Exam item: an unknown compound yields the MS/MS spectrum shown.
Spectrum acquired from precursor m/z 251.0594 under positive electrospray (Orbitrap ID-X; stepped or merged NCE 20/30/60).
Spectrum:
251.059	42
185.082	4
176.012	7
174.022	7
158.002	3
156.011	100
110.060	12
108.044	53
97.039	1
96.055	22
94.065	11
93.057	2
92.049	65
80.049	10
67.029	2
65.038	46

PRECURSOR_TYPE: [M+H]+. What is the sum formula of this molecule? C10H10N4O2S. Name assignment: sulfadiazine. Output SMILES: Nc1ccc(S(=O)(=O)Nc2ncccn2)cc1.
